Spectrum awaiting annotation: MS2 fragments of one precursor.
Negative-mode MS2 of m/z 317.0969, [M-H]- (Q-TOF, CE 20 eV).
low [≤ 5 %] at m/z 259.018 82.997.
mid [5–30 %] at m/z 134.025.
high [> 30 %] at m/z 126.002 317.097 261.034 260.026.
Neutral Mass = 318.1038
Neutral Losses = C4H8 (butene) to 261.034
Formula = C16H18N2O3S
Rdbe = 9
Smiles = CC(C)(C)Oc1ccccc1NC(=O)c1cc(C(N)=O)cs1
